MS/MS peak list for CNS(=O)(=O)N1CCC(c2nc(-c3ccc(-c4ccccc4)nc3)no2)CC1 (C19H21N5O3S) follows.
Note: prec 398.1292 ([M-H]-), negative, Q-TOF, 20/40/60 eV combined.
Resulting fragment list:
s 30-100%:
305.1413 [C18H17N4O-]; 398.1293 [C19H20N5O3S-]
m 5-30%:
93.9970 [CH4NO2S-]; 109.0080 [CH5N2O2S-]
w 0-5%:
109.9920; 121.0071 [C2H5N2O2S-]; 194.0727 [C12H8N3-]; 261.0909
CCS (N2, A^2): 209.9
